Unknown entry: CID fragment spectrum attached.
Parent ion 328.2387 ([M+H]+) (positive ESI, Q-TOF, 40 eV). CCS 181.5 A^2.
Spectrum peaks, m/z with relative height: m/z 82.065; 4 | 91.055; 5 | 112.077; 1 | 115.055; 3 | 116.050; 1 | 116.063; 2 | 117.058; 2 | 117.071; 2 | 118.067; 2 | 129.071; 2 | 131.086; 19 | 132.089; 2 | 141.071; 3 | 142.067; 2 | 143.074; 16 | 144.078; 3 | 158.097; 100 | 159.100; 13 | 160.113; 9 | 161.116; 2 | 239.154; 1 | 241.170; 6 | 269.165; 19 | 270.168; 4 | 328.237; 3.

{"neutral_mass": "327.2311", "formula": "C20H29N3O", "rdbe": "8", "groups": "amide, tertiary amine, nitrile, benzene ring, piperidine", "name": "1-{[2-(1-cyano-1-methylethyl)phenyl]methyl}-N-(propan-2-yl)piperidine-4-carboxamide", "smiles": "CC(C)NC(=O)C1CCN(Cc2ccccc2C(C)(C)C#N)CC1"}
